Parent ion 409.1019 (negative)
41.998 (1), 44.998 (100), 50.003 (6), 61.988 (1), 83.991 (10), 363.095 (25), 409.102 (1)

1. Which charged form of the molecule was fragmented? [M+HCOO]-
2. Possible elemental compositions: C18H15F3N2O3 (+0.6 ppm), C20H19ClF2O2 (-1.3 ppm), C16H20N4O2S2 (+2.6 ppm), C12H16F3N6O2P (+3.4 ppm); 66 CHNOPSFCl formulas within 5 ppm
3. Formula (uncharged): C16H20N4O2S2
4. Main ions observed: 363.095 C16H19N4O2S2-, 83.991 C3H2NS-, 50.003 C3N-
5. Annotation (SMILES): C1CC(C(=O)NCc2nccs2)CCC1C(=O)NCc1nccs1
6. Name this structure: (1r,4r)-N1,N4-bis[(1,3-thiazol-2-yl)methyl]cyclohexane-1,4-dicarboxamide
7. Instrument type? Orbitrap ID-X
8. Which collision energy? merged NCE 15/20/60
